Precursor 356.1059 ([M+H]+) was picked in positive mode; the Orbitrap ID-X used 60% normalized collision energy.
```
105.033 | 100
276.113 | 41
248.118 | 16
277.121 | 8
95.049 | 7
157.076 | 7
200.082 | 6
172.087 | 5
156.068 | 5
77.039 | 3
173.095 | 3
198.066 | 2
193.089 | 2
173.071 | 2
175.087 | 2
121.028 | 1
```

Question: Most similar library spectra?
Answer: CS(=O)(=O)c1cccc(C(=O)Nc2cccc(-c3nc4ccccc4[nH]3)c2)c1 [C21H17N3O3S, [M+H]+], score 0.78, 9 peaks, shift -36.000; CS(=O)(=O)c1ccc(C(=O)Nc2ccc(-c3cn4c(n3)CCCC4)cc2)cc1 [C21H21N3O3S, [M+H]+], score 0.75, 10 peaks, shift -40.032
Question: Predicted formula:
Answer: C18H17N3O3S
Question: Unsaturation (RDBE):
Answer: 12
Question: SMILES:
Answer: CS(=O)(=O)c1ccc(C(=O)Nc2cccc(-c3nccn3C)c2)cc1
